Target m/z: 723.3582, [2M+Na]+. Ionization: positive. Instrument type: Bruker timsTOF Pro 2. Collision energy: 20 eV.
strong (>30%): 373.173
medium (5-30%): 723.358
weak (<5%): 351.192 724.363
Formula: C18H26N2O5. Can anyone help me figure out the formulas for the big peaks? 373.173 C18H26N2NaO5+.
